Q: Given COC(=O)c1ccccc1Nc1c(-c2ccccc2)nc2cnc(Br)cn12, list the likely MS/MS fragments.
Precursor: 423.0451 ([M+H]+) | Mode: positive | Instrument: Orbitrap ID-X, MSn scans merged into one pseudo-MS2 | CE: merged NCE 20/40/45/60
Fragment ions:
(423.048 77) (391.020 34)[C19H12BrN4O+] (312.100 21)[C19H12N4O+] (311.093 14)[C19H11N4O+] (261.998 40) (219.068 78) (208.076 100) (191.073 28)
(190.065 22) (183.950 11) (180.081 29) (179.073 17) (174.950 21) (152.062 14) (129.929 10) (77.038 10)[C6H5+]
